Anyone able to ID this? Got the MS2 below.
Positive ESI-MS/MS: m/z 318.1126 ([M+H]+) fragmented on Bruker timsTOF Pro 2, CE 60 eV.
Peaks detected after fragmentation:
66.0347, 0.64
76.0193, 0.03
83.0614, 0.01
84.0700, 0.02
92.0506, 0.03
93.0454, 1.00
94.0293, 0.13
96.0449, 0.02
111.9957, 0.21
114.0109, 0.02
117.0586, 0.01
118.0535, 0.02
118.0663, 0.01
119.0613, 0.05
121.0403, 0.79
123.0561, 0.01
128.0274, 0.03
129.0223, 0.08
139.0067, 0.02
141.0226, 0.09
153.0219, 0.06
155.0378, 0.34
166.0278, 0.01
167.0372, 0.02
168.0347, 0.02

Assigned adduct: [M+H]+. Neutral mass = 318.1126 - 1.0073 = 317.1053 Da.
formula_candidates=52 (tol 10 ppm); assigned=C15H16ClN5O; error=+3.1 ppm; rdbe=10
Fragment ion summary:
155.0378 C7H8ClN2+, loss of C8H9N3O
141.0226 C6H6ClN2+, loss of C9H11N3O
121.0403 C6H5N2O+, loss of C9H12ClN3
111.9957 C5H3ClN+, loss of C10H14N4O
94.0293 C5H4NO+, loss of C10H13ClN4
93.0454 C5H5N2+, loss of C10H12ClN3O
66.0347 C4H4N+, loss of C11H13ClN4O
For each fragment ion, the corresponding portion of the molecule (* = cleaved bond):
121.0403 *C(=O)c1cncnc1C
111.9957 *c1ccc(Cl)cn1
93.0454 *c1cncnc1C
Annotation: Cc1ncncc1C(=O)N1CCN(c2ccc(Cl)cn2)CC1, C15H16ClN5O
